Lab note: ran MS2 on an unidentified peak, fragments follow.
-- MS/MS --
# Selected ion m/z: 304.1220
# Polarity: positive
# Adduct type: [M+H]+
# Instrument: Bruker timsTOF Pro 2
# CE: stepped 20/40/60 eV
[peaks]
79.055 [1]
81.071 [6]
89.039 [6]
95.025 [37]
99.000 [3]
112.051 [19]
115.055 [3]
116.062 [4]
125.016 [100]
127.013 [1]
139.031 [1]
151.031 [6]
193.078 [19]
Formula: C16H18ClN3O
Groups: amide, benzene ring, pyrazole, aryl chloride
Smiles: c1(C(NC(=O)c2cc[nH]n2)C2CCCC2)cccc(Cl)c1
Name: N-[(3-chlorophenyl)(cyclopentyl)methyl]-1H-pyrazole-3-carboxamide
